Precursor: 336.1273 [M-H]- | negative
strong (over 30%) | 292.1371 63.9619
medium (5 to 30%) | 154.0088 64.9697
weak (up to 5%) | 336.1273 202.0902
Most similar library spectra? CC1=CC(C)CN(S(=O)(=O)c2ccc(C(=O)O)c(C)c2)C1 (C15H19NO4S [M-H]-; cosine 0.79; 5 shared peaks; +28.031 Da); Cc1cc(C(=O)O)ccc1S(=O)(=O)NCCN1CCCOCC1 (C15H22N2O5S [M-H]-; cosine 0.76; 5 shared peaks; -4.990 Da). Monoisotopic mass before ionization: 337.1348. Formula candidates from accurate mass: C15H25F2NOS2 (0.0 ppm), C17H23NO4S (-0.6 ppm), C11H22F3NO7 (-0.8 ppm), C10H18ClF2N9 (+1.2 ppm), C11H24N5O3PS (+2.5 ppm); 25 CHNOPSFCl formulas within 5 ppm. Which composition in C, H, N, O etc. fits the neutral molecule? C17H23NO4S. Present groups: carboxylic acid; sulfonamide; benzene ring; pyrrolidine. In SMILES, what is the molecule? O=C(O)Cc1cccc(S(=O)(=O)N2CCC(C3CCCC3)C2)c1. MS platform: Orbitrap ID-X. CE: NCE 15/20/60 merged.
